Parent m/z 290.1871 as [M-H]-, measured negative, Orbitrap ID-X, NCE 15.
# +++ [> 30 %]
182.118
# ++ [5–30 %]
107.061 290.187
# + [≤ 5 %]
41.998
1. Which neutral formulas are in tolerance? C16H25N3O2 (-1.0 ppm), C11H26ClN7 (+1.9 ppm), C13H26FN3O3 (-5.0 ppm); 5 CHNOPSFCl formulas within 5 ppm
2. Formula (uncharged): C16H25N3O2
3. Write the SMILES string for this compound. Cc1cnccc1NC(=O)NC(C)(CO)C1CCCCC1
